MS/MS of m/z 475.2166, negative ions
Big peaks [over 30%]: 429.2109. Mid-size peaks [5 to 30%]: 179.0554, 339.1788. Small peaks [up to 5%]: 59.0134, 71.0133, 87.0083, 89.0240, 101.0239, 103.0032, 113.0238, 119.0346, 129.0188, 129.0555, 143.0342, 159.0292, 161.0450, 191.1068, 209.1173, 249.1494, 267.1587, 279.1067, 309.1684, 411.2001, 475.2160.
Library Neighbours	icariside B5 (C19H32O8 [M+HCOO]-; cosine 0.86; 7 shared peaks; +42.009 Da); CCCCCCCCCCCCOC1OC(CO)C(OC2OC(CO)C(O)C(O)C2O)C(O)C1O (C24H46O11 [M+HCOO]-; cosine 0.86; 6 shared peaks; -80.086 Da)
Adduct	[M+HCOO]-
Candidate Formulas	C15H32F2N6O4S (+2.4 ppm), C15H35FN6O3S2 (-2.8 ppm), C21H34O9 (-4.4 ppm); 60 CHNOPSFCl formulas within 5 ppm
Formula	C21H34O9
Precursor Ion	C22H35O11-
Neutral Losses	CH2O2 (formic acid from the adduct) to 429.2109
Smiles	CC1=C2CC(O)(C(C)(C)O)C(OC3OC(CO)C(O)C(O)C3O)CC(C)C2CC1=O
Reported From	Gardenia jasminoides
Instrument	Orbitrap ID-X
Collision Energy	15% (normalized)
